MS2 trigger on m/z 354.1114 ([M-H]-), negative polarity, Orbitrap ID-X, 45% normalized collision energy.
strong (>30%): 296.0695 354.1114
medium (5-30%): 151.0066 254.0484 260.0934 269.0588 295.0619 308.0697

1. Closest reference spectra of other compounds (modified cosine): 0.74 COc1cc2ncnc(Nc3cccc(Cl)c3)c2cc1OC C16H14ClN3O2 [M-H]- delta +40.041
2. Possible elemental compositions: C17H22ClNO5 (+0.1 ppm), C18H18ClN5O (-3.7 ppm), C11H22F4NO5P (+4.2 ppm), C15H21N3O5S (-4.3 ppm), C17H23FNO2PS (+4.4 ppm); 41 CHNOPSFCl formulas within 5 ppm
3. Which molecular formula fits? C18H18ClN5O
4. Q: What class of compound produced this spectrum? Benzene and substituted derivatives / Aniline and substituted anilines
5. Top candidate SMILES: OCCCNc1cc(-c2ccnc(Nc3cccc(Cl)c3)n2)ccn1
